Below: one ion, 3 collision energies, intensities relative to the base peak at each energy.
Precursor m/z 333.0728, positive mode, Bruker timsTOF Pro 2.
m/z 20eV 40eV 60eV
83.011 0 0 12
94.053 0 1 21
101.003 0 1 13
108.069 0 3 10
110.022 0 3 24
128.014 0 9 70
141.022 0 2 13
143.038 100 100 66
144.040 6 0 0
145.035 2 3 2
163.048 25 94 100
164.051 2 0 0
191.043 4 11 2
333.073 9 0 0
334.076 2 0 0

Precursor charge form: [M+H]+
Assign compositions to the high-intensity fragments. 163.048 C6H6F3N2+, 141.022 C6H6ClN2+, 128.014 C8H2NO+, 108.069 C6H8N2+, 94.053 C5H6N2+, 83.011 C2H2F3+
Provide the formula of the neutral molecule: C13H12ClF3N4O
Output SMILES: FC(F)(F)Cn1ccc(CC(=O)N(C)c2ccc(Cl)cn2)n1
